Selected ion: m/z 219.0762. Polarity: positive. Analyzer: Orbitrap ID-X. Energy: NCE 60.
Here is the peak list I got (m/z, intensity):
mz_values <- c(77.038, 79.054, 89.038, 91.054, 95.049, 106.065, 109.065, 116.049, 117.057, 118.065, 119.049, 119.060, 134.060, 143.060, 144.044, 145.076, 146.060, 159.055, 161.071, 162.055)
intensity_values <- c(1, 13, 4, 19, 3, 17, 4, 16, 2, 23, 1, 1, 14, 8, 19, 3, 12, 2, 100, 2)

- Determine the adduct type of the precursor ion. [M+H]+
- Top-ranked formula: C11H10N2O3
- What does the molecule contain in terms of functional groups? carboxylic acid, benzene ring, pyrimidine
- Compound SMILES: Cc1cccc2c(=O)n(CC(=O)O)cnc12
